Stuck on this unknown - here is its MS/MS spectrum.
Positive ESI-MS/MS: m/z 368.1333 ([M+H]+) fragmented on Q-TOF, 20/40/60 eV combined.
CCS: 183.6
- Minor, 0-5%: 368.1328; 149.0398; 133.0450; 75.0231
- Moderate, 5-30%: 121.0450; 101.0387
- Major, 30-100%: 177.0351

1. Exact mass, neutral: 367.1254
2. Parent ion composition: C18H23FNO4S+
3. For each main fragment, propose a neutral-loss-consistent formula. 177.0351 C10H6FO2+, 121.0450 C8H6F+, 101.0387 C8H5+
4. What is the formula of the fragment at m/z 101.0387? C8H5+
5. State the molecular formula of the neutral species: C18H22FNO4S
6. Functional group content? amide, sulfone, benzene ring, furan, aryl fluoride
7. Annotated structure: Cc1c(C(=O)N(CC(C)C)C2CCS(=O)(=O)C2)oc2ccc(F)cc12
